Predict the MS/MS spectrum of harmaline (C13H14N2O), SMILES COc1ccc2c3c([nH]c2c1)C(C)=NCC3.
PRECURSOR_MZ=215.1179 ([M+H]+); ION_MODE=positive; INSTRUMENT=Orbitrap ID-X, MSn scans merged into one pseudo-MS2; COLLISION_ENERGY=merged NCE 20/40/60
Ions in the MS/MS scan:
big peaks, over 30%	171.0916 172.0994 174.0913 200.0943 215.1179
mid-size peaks, 5 to 30%	130.0650 131.0729 159.0678
